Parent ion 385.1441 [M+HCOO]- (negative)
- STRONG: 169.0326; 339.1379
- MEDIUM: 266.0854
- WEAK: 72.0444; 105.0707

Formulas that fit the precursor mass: C16H24N2O4S (+0.6 ppm), C14H27ClFN2O2P (-7.0 ppm), C14H23F3N2O2S (+7.8 ppm), C16H25ClN4S (-8.7 ppm), C13H28N2O4S2 (-9.3 ppm); 57 CHNOPSFCl formulas within 10 ppm
From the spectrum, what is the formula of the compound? C16H24N2O4S
Characteristic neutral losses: CH2O2 (formic acid from the adduct) to 339.1379
How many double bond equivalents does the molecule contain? 6
SMILES: CCc1ccccc1S(=O)(=O)N1CCCC(O)(CC(=O)NC)C1
Identity: 2-[1-(2-ethylbenzenesulfonyl)-3-hydroxypiperidin-3-yl]-N-methylacetamide
Which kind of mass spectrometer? Bruker timsTOF Pro 2
Collision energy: stepped 20/40/60 eV
Collision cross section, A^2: 195.1
